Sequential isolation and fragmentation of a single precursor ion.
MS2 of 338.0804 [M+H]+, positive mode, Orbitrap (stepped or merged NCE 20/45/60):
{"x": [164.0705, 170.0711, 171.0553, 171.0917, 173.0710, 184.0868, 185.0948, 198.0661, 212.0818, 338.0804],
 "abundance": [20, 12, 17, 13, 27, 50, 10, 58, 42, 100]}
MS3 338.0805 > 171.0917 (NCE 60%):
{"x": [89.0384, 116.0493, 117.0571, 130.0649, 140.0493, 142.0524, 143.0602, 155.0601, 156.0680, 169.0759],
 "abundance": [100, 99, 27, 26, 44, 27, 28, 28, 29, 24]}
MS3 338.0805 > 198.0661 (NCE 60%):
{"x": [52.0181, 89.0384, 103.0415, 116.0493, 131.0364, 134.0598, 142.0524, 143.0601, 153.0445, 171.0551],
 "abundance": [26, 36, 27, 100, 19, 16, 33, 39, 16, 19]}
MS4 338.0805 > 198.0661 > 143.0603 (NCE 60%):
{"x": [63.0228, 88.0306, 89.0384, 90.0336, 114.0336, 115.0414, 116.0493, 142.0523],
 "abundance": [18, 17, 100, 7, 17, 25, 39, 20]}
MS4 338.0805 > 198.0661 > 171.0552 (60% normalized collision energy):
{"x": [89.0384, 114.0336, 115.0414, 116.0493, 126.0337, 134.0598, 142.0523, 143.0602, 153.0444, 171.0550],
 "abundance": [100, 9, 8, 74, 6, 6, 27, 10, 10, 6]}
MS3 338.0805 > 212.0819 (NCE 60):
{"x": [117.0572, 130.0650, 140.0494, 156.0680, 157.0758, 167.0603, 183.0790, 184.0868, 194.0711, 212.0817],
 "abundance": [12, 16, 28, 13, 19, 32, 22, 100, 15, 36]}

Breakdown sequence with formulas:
C14H16N3O5S+ -(C3H8O4S)-> C11H8N3O+ -(C2HNO)-> C9H7N2+
C14H16N3O5S+ -(C3H8O4S)-> C11H8N3O+ -(CHN)-> C10H7N2O+
C14H16N3O5S+ -(C2H6O4S)-> C12H10N3O+
{"formula": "C14H15N3O5S", "smiles": "C(C)(C(=O)Nc1cccc(-n2ccc(C(=O)O)n2)c1)S(C)(=O)=O", "name": "1-[3-(2-methanesulfonylpropanamido)phenyl]-1H-pyrazole-3-carboxylic acid"}
